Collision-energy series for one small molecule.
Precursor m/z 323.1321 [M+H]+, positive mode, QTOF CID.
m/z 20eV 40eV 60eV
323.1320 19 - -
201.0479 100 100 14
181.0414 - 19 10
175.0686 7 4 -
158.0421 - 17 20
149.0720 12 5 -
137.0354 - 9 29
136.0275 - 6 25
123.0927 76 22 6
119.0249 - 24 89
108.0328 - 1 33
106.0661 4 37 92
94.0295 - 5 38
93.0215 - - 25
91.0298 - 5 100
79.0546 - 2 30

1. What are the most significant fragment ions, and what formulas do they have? 201.0479 C8H7F2N2O2+; 181.0414 C8H6FN2O2+; 158.0421 C7H6F2NO+; 137.0354 C6H5N2O2+; 136.0275 C6H4N2O2+
2. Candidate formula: C15H16F2N4O2
3. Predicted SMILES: Cc1cccc(CNC(=O)Nc2cccc(OCC(F)F)n2)n1
